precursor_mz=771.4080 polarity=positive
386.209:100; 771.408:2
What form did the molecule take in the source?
[2M+H]+
Exact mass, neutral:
385.2002
State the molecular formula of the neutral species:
C21H27N3O4
Main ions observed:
386.209 C21H28N3O4+
Total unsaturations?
10
Instrument:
Bruker timsTOF Pro 2
Energy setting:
20 eV
CCS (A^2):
273.1
